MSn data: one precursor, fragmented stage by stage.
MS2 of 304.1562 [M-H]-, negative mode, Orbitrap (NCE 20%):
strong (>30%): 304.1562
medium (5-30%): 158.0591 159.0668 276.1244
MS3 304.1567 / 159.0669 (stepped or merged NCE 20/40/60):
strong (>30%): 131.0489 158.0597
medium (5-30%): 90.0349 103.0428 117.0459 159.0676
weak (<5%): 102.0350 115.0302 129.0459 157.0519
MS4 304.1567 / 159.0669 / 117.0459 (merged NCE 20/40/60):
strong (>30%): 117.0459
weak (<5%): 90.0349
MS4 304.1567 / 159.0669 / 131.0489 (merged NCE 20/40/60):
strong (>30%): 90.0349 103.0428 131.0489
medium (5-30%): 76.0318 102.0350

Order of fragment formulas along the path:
C18H18N5-, minus C10H11N gives C8H7N4-, minus CH2N2 gives C7H5N2-
C18H18N5-, minus C10H11N gives C8H7N4-, minus CH2N gives C7H5N3-
FORMULA: C18H19N5
SMILES: c1cc(NCc2ccc(C3CCC3)nc2)cc(-c2ncn[nH]2)c1
